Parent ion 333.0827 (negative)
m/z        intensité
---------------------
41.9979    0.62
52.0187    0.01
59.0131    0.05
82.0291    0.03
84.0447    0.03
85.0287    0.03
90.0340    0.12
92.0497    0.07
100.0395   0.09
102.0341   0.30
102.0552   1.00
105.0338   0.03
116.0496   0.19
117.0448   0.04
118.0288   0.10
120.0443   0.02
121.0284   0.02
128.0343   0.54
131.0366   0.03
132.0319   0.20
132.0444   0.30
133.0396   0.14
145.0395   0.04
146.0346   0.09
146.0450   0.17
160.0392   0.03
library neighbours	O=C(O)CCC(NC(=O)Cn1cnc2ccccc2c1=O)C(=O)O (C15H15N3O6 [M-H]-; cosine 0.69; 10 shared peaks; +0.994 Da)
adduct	[M-H]-
formula	C14H14N4O6
diagnostic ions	59.0131 = acetate or sugar cross-ring ion; 41.9979 = cyanate
groups	carboxylic acid; amide; benzene ring
smiles	O=C(O)CCC(NC(=O)Cn1nnc2ccccc2c1=O)C(=O)O
instrument	Orbitrap ID-X
collision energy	NCE 60%
